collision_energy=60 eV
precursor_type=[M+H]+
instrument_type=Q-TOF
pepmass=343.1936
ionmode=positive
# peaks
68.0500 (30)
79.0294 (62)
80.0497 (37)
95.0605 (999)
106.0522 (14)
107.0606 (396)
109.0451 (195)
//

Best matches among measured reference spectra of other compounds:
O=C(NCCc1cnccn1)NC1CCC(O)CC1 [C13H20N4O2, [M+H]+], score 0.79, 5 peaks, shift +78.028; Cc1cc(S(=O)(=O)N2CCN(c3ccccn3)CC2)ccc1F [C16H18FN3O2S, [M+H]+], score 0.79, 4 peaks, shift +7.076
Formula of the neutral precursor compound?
C19H23FN4O
What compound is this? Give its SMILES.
c1(CCN(C)C(=O)NC2CCC(c3cccc(F)c3)C2)cnccn1
